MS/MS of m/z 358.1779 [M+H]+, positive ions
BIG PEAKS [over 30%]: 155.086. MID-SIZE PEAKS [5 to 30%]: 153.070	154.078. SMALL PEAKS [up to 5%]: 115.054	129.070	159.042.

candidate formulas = C22H22F3N (+0.5 ppm), C11H28ClN7O2S (-2.1 ppm), C14H26F3N3O2S (+2.4 ppm), C11H25ClFN7O3 (+4.1 ppm); 28 CHNOPSFCl formulas within 5 ppm
formula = C22H22F3N
class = Benzenoids > Naphthalenes
smiles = C(F)(F)(F)c1cccc(CCCNC(C)c2cccc3ccccc23)c1
name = Cinacalcet
instrument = Orbitrap ID-X
collision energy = NCE 60
